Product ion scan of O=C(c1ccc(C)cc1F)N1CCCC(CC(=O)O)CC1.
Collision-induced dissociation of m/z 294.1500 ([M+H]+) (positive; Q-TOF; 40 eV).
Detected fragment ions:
M/Z | abundance | ion
137.040 | 1.00 | C8H6FO+
109.046 | 0.11 | C7H6F+
CCS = 166.3
